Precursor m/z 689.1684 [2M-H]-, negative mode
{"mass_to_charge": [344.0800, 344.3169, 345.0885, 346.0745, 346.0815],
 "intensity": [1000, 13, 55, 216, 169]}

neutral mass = 345.0880
formula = C17H16ClN3O3
fragments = 344.0800 C17H15ClN3O3-
instrument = Bruker timsTOF Pro 2
collision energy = 20 eV
ccs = 256.3
